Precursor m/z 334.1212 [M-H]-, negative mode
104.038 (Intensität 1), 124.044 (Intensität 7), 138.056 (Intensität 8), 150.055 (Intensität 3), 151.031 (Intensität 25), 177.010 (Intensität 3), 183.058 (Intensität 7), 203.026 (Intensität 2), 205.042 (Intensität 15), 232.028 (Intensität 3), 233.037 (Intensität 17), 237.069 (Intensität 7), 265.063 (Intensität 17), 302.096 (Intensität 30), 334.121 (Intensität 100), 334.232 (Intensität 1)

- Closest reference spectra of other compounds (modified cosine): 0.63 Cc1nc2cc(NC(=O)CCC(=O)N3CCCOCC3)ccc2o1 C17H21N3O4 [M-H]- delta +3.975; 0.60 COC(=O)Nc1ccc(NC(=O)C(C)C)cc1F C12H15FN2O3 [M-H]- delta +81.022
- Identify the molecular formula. C16H18FN3O4
- Which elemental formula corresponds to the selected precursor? C16H17FN3O4-
- Neutral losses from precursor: CH4O (methanol) to 302.096
- Structure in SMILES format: COC(=O)Nc1cc(NC(=O)C2CC(=O)N(C3CC3)C2)ccc1F
- Name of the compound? methyl N-[5-(1-cyclopropyl-5-oxopyrrolidine-3-amido)-2-fluorophenyl]carbamate
- Instrument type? Bruker timsTOF Pro 2
- Collision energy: stepped 20/40/60 eV
- Collision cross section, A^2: 185.7
